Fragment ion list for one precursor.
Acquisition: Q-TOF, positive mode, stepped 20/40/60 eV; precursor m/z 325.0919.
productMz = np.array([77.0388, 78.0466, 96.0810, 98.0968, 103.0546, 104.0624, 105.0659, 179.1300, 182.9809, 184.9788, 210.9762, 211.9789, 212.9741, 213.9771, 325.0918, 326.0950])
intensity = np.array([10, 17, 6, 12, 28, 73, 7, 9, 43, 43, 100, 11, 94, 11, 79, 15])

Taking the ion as [M+H]+, the neutral mass is 325.0919 - 1.0073 = 324.0846 Da.
Elemental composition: C15H21BrN2O, +2.8 ppm, RDBE 6.
Annotated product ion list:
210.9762 C9H8BrO+, loss of C6H14N2
182.9809 C8H8Br+, loss of C7H14N2O
104.0624 C8H8+, loss of C7H14BrN2O
103.0546 C8H7+, loss of C7H15BrN2O
98.0968 C6H12N+, loss of C9H10BrNO
96.0810 C6H10N+, loss of C9H12BrNO
77.0388 C6H5+, loss of C9H17BrN2O; phenyl
The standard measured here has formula C15H21BrN2O and structure Cc1cc(C(=O)NCC2CCN(C)C2)c(C)cc1Br.
